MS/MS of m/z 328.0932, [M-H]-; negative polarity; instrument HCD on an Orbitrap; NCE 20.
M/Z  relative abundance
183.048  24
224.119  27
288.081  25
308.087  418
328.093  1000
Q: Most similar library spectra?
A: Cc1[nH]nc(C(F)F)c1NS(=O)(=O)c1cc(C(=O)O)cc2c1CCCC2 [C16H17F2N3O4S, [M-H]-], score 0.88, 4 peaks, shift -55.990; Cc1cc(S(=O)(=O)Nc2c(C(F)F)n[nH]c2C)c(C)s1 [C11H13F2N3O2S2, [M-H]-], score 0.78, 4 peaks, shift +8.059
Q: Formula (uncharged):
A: C14H17F2N3O2S
Q: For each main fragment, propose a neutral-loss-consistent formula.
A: 308.087 C14H15FN3O2S-
Q: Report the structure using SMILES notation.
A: Cc1cc(C)c(S(=O)(=O)Nc2c(C(F)F)n[nH]c2C)c(C)c1
